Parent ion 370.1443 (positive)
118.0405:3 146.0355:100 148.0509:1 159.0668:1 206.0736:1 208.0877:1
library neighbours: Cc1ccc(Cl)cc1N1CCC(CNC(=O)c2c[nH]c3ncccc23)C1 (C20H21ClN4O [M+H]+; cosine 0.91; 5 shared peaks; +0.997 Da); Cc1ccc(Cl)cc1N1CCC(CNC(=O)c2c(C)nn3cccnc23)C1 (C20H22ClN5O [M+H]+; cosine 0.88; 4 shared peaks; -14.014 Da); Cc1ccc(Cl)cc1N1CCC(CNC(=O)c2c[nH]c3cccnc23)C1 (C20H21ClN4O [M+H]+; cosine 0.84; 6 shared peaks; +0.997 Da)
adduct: [M+H]+
formula: C19H20ClN5O
smiles: Cc1ccc(Cl)cc1N1CCC(CNC(=O)c2cnn3cccnc23)C1
name: N-{[1-(5-chloro-2-methylphenyl)pyrrolidin-3-yl]methyl}pyrazolo[1,5-a]pyrimidine-3-carboxamide
instrument: Bruker timsTOF Pro 2
collision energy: 40 eV
ccs: 189.0
